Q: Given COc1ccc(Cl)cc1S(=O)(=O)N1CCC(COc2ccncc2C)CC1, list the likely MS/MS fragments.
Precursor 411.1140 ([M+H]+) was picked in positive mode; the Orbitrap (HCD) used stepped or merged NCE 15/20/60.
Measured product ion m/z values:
Product m/z | norm. int.
:--- | :---
77.038 | 72
95.049 | 101
97.088 | 33
105.045 | 45
110.060 | 25
113.015 | 295
129.010 | 75
139.006 | 102
141.010 | 36
157.005 | 90
204.972 | 96
222.983 | 82
302.061 | 1000
411.114 | 29
